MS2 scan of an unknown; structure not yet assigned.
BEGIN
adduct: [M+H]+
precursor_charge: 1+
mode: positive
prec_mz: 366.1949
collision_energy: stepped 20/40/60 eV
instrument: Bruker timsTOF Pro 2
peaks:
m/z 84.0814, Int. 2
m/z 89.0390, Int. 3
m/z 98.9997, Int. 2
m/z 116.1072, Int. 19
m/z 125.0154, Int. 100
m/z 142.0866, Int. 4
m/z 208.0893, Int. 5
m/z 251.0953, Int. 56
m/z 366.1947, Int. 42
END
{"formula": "C19H28ClN3O2", "groups": "methoxy, tertiary amine, urea, benzene ring, piperidine, pyrrolidine, aryl chloride", "smiles": "COCC1CCN(C(=O)NC2CCN(Cc3ccc(Cl)cc3)CC2)C1", "name": "N-{1-[(4-chlorophenyl)methyl]piperidin-4-yl}-3-(methoxymethyl)pyrrolidine-1-carboxamide"}
